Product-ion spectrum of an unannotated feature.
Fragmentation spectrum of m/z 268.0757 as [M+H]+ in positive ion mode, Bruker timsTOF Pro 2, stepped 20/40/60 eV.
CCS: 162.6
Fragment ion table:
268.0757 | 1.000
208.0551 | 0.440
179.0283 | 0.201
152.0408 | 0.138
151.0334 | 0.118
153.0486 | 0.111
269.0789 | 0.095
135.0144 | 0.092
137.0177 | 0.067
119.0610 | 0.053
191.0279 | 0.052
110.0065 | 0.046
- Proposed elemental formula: C11H13N3O3S
- Deduced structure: n1c(C)c2cc(C(=O)NCC(=O)OC)sc2n1C
- Assigned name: methyl 2-({1,3-dimethyl-1H-thieno[2,3-c]pyrazol-5-yl}formamido)acetate
